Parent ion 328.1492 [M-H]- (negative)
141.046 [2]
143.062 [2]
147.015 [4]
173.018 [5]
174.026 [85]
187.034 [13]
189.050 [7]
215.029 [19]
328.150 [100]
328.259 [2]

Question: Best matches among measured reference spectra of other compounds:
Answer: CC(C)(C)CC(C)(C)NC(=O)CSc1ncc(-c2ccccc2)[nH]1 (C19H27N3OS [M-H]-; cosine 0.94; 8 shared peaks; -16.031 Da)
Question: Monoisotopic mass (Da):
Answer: 329.1562
Question: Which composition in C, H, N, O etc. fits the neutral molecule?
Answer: C18H23N3OS
Question: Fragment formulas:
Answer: 215.029 C11H7N2OS-, 187.034 C10H7N2S-, 174.026 C9H6N2S-
Question: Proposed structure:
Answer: CC1CCCCC1NC(=O)CSc1nc(-c2ccccc2)c[nH]1
Question: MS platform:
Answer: Bruker timsTOF Pro 2
Question: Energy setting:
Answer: 20/40/60 eV combined
Question: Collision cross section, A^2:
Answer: 180.2
